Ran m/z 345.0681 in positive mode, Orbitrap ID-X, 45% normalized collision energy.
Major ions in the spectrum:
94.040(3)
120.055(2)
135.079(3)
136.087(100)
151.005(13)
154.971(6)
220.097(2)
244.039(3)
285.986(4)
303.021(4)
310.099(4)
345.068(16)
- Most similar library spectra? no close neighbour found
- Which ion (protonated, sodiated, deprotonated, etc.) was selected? [M+H]+
- What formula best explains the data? C15H13ClN6S
- For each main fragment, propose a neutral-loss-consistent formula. 310.099 C15H14N6S+; 303.021 C12H8ClN6S+
- Suggested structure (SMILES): CC(C)c1cc(-c2nnc3sc(-c4ccccc4Cl)nn23)n[nH]1
